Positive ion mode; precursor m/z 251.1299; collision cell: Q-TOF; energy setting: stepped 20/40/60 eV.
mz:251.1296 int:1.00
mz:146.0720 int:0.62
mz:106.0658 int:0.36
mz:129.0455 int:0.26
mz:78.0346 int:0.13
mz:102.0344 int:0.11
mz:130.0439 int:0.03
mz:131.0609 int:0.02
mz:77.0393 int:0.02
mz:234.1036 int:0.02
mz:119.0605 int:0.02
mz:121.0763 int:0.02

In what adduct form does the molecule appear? [M+H]+
Possible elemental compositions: C12H23FS2 (+0.4 ppm), C15H14N4 (+3.1 ppm), C9H16F2N4O2 (-6.0 ppm), C11H20ClFN2O (-8.8 ppm); 13 CHNOPSFCl formulas within 10 ppm
Molecular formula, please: C15H14N4
Functional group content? benzene ring, pyridine, pyrimidine
Resolved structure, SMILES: c1ccc(C(C)Nc2ncnc3ccccc23)nc1
